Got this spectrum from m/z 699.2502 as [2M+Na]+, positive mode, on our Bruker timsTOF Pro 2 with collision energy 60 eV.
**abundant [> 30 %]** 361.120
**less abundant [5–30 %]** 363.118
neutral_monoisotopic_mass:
338.1300
Precursor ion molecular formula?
C32H44N4NaO8S2+
Which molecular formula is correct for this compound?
C16H22N2O4S
Double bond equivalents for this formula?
7
Please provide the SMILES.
CS(=O)(=O)CCNC(=O)C1CCCN1C(=O)Cc1ccccc1
Name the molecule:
N-(2-methanesulfonylethyl)-1-(2-phenylacetyl)pyrrolidine-2-carboxamide
